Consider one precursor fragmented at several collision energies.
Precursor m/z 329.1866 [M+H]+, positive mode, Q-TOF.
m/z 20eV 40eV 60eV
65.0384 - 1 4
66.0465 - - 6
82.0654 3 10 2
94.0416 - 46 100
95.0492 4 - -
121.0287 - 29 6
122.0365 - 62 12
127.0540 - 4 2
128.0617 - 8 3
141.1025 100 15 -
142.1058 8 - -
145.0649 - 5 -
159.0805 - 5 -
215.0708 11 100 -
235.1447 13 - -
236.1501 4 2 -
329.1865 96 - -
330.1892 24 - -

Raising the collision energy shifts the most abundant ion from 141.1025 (C7H13N2O+) to 94.0416 (C6H6O+).
Fragments	235.1447 C13H19N2O2+, 215.0708 C13H11O3+, 141.1025 C7H13N2O+, 122.0365 C7H6O2+, 121.0287 C7H5O2+, 94.0416 C6H6O+
Formula	C19H24N2O3
Smiles	CNCC1CCN(C(=O)c2cc(COc3ccccc3)c(C)o2)C1
